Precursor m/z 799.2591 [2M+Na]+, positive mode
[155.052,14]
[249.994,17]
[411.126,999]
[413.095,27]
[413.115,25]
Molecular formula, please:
C22H20N4OS
Key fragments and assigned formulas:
411.126 C22H20N4NaOS+
How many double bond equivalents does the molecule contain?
15
Identify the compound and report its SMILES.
Cn1c(SCC(=O)NCc2ccc(-c3ccncc3)cc2)nc2ccccc21
Instrument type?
Bruker timsTOF Pro 2
Energy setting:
stepped 20/40/60 eV
Collision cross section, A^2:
270.9
